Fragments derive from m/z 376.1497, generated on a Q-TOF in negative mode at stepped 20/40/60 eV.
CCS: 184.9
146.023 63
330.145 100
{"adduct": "[M+HCOO]-", "formula": "C15H20F3N3O2", "groups": "amide; tertiary amine; pyridine; morpholine; trifluoromethyl", "smiles": "CC(C)(CNC(=O)c1ccc(C(F)(F)F)nc1)N1CCOCC1", "name": "N-[2-methyl-2-(morpholin-4-yl)propyl]-6-(trifluoromethyl)pyridine-3-carboxamide"}
